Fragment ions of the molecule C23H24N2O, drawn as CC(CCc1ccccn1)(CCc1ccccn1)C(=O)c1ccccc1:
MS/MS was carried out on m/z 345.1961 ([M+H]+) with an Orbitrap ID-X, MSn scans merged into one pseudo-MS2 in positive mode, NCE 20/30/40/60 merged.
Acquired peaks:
51.0230=123
78.0338=131 <C5H4N+>
91.0542=38 <C7H7+>
93.0572=85 <C6H7N+>
94.0651=47 <C6H8N+>
96.0444=230
106.0651=999 <C7H8N+>
128.0620=57 <C10H8+>
129.0699=108 <C10H9+>
132.0808=25 <C9H10N+>
147.0805=53 <C10H11O+>
212.1073=33
222.1280=34 <C16H16N+>
234.1281=55 <C17H16N+>
240.1385=396 <C16H18NO+>
345.1962=199 <C23H25N2O+>
